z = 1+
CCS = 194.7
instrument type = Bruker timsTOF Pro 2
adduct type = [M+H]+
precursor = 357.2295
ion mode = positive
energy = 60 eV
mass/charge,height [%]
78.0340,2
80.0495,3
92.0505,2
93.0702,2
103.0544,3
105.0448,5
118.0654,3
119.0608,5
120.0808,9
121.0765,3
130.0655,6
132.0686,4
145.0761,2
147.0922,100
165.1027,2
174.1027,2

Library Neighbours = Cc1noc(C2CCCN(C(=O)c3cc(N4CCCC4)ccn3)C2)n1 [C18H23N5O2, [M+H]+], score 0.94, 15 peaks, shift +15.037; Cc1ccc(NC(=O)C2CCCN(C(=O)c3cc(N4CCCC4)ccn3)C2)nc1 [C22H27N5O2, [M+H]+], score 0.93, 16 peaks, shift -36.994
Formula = C20H28N4O2
Fragments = 147.0922 C9H11N2+, 130.0655 C9H8N+, 120.0808 C8H10N+, 119.0608 C7H7N2+, 105.0448 C6H5N2+
Groups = amide; pyridine; piperidine; pyrrolidine
Smiles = O=C(NCC1CC1)C1CCCN(C(=O)c2cc(N3CCCC3)ccn2)C1
Name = N-(cyclopropylmethyl)-1-[4-(pyrrolidin-1-yl)pyridine-2-carbonyl]piperidine-3-carboxamide
